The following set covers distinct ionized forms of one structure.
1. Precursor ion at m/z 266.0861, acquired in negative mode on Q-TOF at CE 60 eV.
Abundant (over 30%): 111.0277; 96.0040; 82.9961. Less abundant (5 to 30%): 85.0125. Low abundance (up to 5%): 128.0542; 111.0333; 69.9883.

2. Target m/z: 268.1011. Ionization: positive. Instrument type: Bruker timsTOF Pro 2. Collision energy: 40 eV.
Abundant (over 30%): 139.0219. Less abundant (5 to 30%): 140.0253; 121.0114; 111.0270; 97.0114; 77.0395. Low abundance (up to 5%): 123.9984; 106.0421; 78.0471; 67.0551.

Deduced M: 267.0934 from 266.0861 as [M-H]-; 267.0938 from 268.1011 as [M+H]+.
Molecular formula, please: C13H17NO3S. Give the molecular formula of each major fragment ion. from the [M+H]+ precursor, 139.0219 C7H7OS+, 121.0114 C7H5S+, 111.0270 C6H7S+, 97.0114 C5H5S+, 77.0395 C6H5+. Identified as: 1-(3-ethylthiophene-2-carbonyl)piperidine-4-carboxylic acid. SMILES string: CCc1ccsc1C(=O)N1CCC(C(=O)O)CC1.
